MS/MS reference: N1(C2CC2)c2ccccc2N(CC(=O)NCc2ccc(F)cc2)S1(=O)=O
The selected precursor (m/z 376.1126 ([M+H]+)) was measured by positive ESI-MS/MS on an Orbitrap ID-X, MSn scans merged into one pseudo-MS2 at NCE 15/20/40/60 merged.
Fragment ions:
57.0134 190
63.0228 82
83.0290 395
109.0446 999 C7H6F+
159.0915 139 C10H11N2+
171.0917 203 C11H11N2+
267.1293 373
284.1196 312 C16H15FN3O+
